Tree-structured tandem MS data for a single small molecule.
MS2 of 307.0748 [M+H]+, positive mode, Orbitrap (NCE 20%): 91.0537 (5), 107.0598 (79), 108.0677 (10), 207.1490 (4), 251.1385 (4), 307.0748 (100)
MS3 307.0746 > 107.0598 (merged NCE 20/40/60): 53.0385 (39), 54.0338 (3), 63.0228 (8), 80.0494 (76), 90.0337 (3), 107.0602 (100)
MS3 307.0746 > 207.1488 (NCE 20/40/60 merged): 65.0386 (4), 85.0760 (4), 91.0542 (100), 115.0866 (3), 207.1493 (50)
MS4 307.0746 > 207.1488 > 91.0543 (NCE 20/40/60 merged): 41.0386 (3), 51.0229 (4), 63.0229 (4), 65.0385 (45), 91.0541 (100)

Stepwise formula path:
C14H15N2O4S+ -(C8H8O4S)-> C6H7N2+
1. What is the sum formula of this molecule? C14H14N2O4S
2. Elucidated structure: Nc1ccc(NS(=O)(=O)c2ccc3c(c2)OCCO3)cc1
